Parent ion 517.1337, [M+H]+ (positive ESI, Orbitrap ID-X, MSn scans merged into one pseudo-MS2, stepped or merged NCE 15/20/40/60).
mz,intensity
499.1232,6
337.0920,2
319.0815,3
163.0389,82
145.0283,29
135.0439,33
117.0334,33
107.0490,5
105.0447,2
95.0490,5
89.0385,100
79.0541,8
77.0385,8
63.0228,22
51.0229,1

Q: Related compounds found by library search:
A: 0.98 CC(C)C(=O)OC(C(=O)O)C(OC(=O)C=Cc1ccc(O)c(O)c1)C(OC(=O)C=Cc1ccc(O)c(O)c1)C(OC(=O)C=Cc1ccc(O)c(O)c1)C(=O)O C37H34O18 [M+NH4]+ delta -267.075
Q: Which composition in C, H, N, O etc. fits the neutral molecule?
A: C25H24O12
Q: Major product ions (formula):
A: 499.1232 C25H23O11+, 163.0389 C9H7O3+, 145.0283 C9H5O2+, 135.0439 C8H7O2+, 117.0334 C8H5O+, 89.0385 C7H5+, 77.0385 C6H5+, 63.0228 C5H3+
Q: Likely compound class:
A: Organooxygen compounds
Q: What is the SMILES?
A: O=C(C=Cc1ccc(O)c(O)c1)OC1C(O)CC(OC(=O)C=Cc2ccc(O)c(O)c2)(C(=O)O)CC1O
Q: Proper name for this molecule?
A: 1,4-Dicaffeoylquinic acid
